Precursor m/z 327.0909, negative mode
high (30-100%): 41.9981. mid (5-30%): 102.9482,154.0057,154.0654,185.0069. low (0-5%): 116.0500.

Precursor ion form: [M-H]-. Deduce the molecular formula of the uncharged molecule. C18H17ClN2O2. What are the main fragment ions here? 116.0500 C8H6N-, 41.9981 CNO-. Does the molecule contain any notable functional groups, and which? amide, alcohol, benzene ring, indole, aryl chloride. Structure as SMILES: O=C(NC(CO)Cc1c[nH]c2ccccc12)c1ccc(Cl)cc1. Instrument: Orbitrap ID-X. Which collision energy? NCE 60%.
